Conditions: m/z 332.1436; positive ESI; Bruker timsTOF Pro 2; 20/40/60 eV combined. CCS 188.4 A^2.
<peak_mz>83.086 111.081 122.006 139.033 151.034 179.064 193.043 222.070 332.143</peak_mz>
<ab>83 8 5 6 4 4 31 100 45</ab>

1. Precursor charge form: [M+H]+
2. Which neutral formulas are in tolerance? C13H24ClF2NO4 (+0.4 ppm), C17H18F5N (+1.2 ppm), C17H21N3O2S (+2.6 ppm), C9H26ClN7S2 (-5.0 ppm), C11H21ClF3N5O (-7.1 ppm); 55 CHNOPSFCl formulas within 10 ppm
3. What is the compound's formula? C17H21N3O2S
4. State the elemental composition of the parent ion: C17H22N3O2S+
5. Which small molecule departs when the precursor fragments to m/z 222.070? C7H10O
6. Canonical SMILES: Cc1cscc1-c1noc(C2CN(C(=O)C3CCCCC3)C2)n1
